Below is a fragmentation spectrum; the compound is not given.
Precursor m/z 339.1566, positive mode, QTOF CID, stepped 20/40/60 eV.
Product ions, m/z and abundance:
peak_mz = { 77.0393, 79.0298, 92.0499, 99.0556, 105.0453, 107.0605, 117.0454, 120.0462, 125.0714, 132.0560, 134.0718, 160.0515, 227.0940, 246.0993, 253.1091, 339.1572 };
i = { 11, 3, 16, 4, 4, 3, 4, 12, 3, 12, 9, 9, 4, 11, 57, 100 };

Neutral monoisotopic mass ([M+H]+): 339.1566 - 1.0073 = 338.1493 Da
Exam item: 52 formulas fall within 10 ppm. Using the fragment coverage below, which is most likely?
C17H18N6O2 +0.6 ppm, 100%
C12H21F3N6S -2.1 ppm, 91%
C16H22N2O6 +4.5 ppm, 93%
The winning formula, C17H18N6O2, shows a +0.6 ppm deviation and RDBE 12.
Interpretation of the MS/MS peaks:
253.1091 C14H13N4O+, loss of C3H6N2O
246.0993 C11H12N5O2+, loss of C6H7N
134.0718 C7H8N3+, loss of C10H11N3O2
132.0560 C7H6N3+, loss of C10H13N3O2
120.0462 C7H6NO+, loss of C10H13N5O
92.0499 C6H6N+, loss of C11H13N5O2
77.0393 C6H5+, loss of C11H14N6O2; phenyl
Annotation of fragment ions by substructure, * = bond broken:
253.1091 *C1CN(c2ccc(C(=O)Nc3ccccc3)nn2)C1
246.0993 *C(=O)c1ccc(N2CC(N3CCNC3=O)C2)nn1
134.0718 *c1ccc(N2CC(*)C2)nn1
132.0560 *c1ccc(N2CC(*)C2)nn1
The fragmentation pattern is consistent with O=C(Nc1ccccc1)c1ccc(N2CC(N3CCNC3=O)C2)nn1, formula C17H18N6O2.
